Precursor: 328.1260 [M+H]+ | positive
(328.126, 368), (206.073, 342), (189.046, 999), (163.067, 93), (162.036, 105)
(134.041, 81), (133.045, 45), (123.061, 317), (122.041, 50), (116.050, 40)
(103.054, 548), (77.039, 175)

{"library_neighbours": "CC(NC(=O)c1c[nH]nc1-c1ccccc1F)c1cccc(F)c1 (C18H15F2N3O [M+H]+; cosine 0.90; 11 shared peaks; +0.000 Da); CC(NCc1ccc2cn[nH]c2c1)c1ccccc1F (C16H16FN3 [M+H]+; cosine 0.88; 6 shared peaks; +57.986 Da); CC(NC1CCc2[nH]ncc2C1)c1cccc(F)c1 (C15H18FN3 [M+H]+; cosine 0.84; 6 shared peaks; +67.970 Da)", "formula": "C18H15F2N3O", "precursor_ion": "C18H16F2N3O+", "smiles": "O=C(NC(CF)c1ccccc1)c1c[nH]nc1-c1ccccc1F", "instrument": "Bruker timsTOF Pro 2", "collision_energy": "20/40/60 eV combined", "ccs": "167.0"}
